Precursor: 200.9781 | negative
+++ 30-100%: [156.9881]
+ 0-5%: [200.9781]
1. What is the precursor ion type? [M-H]-
2. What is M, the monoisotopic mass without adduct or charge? 201.9855
3. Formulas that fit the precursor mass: C8H7ClO2S (-0.8 ppm), C6HClF2N4 (-2.0 ppm), C4H5F3N2S2 (+3.7 ppm); 7 CHNOPSFCl formulas within 5 ppm
4. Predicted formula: C8H7ClO2S
5. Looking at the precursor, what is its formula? C8H6ClO2S-
6. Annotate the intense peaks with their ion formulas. 156.9881 C7H6ClS-
7. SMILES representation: O=C(O)c1cc(C2CC2)c(Cl)s1
8. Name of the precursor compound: 5-chloro-4-cyclopropylthiophene-2-carboxylic acid
9. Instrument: Orbitrap ID-X
10. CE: NCE 20
